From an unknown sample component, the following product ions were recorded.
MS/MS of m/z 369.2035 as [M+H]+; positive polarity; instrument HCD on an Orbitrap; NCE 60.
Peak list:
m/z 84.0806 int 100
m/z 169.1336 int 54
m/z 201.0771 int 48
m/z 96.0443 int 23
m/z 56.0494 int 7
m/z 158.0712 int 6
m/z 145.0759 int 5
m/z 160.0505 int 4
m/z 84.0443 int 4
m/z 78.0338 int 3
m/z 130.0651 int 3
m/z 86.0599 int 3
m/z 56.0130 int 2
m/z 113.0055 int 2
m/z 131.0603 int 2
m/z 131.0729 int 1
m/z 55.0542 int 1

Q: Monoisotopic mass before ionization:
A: 368.1961
Q: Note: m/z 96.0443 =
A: C5H6NO+
Q: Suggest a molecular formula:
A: C19H24N6O2
Q: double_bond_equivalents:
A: 11
Q: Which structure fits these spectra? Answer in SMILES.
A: Cc1cc(NC(=O)N2CCCC(N3CCCC3=O)C2)n(-c2ccccn2)n1
